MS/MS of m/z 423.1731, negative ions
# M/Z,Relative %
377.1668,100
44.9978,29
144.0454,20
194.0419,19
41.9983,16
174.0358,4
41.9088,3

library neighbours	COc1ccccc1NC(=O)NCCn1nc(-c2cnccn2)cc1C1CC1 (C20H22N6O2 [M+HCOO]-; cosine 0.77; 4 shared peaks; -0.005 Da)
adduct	[M+HCOO]-
neutral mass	378.1755
candidate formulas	C20H24F2N2O3 (-1.6 ppm), C22H28ClFO2 (-3.4 ppm), C18H24ClFN6 (+3.7 ppm); 40 CHNOPSFCl formulas within 5 ppm
formula	C20H24F2N2O3
class	Quinolines and derivatives / Quinoline carboxamides
smiles	CC(C)(O)C1CCC(NC(=O)c2cnc3cc(OC(F)F)ccc3c2)CC1
name	HPGDS inhibitor 2
instrument	Orbitrap ID-X, MSn scans merged into one pseudo-MS2
collision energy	merged NCE 15/20/40/60
